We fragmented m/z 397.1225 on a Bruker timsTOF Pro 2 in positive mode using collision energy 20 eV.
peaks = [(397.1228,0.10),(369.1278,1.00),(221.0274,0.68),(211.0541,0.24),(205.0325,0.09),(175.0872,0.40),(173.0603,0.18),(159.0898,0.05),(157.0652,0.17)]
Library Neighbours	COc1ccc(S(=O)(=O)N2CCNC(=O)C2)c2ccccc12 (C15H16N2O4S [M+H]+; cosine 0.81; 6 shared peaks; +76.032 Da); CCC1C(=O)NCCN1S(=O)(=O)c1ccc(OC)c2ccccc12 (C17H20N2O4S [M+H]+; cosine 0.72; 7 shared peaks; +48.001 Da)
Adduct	[M+H]+
Neutral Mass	396.1144
Formula	C21H20N2O4S
Precursor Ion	C21H21N2O4S+
Fragments	369.1278 C20H21N2O3S+; 221.0274 C11H9O3S+; 205.0325 C11H9O2S+; 175.0872 C10H11N2O+; 157.0652 C11H9O+
Neutral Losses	CO (carbon monoxide) to 369.1278
Groups	lactam, methoxy, sulfonamide, benzene ring, piperazine
Smiles	C1(=O)NCCN(S(=O)(=O)c2ccc(OC)c3ccccc23)C1c1ccccc1
Name	4-[(4-methoxynaphthalen-1-yl)sulfonyl]-3-phenylpiperazin-2-one
